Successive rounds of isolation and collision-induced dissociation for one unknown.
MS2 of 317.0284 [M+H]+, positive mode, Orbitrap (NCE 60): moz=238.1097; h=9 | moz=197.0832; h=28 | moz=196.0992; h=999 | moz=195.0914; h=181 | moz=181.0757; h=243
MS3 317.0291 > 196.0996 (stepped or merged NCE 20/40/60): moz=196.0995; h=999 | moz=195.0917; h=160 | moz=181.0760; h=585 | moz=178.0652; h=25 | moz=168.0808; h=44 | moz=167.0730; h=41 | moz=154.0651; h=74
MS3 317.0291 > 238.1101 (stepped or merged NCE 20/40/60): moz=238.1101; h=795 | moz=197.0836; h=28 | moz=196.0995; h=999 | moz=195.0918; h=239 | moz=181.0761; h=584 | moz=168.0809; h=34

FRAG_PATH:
C15H14BrN2O+ -(C2H2BrO)-> C13H12N2+
C15H14BrN2O+ -(Br)-> C15H14N2O+
Predicted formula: C15H13BrN2O
Write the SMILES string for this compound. CC(=O)Nc1ccc2c(c1)c1cc(Br)ccc1n2C
Putative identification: N-(6-bromo-9-methyl-9H-carbazol-3-yl)acetamide
